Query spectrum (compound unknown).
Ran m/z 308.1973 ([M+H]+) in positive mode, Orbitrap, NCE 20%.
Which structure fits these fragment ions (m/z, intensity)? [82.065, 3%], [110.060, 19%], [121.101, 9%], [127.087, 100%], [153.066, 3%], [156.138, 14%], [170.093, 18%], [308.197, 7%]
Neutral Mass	307.1896
Precursor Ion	C16H26N3O3+
Fragments	170.093 C7H12N3O2+, 127.087 C6H11N2O+, 110.060 C6H8NO+
Formula	C16H25N3O3
Rdbe	6
Groups	urea
Smiles	c1(CNC(=O)NC2CCOC23CCCCC3)coc(CC)n1
Name	3-[(2-ethyl-1,3-oxazol-4-yl)methyl]-1-{1-oxaspiro[4.5]decan-4-yl}urea
